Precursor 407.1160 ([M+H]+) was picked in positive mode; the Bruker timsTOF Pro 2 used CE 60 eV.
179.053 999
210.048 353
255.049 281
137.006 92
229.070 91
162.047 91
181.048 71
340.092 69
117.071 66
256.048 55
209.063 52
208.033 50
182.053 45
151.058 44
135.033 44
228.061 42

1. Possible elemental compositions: C19H17F3N4OS (+3.0 ppm), C13H27O10PS (+6.1 ppm), C13H22ClF3N4O3S (+8.4 ppm), C21H18F4N2S (-9.7 ppm); 210 CHNOPSFCl formulas within 10 ppm
2. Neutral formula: C19H17F3N4OS
3. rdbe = 12
4. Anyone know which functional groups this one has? amide, benzene ring, thiophene, trifluoromethyl
5. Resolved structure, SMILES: CC1CCc2sc(C(=O)Nc3ccc(-n4cncn4)cc3C(F)(F)F)cc2C1
